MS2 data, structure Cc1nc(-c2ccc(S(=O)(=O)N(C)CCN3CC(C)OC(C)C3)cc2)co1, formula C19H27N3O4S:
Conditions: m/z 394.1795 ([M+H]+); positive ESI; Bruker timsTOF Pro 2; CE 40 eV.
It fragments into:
LARGE (>30%) | 142.123 [C8H16NO+], 158.061 [C10H8NO+], 222.022 [C10H8NO3S+]
MEDIUM (5-30%) | 84.082 [C5H10N+], 124.113 [C8H14N+], 128.108 [C7H14NO+], 174.055, 186.067, 279.080 [C13H15N2O3S+]
SMALL (<5%) | 100.076 [C5H10NO+], 114.092 [C6H12NO+], 394.180 [C19H28N3O4S+]
Ion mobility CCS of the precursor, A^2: 198.2
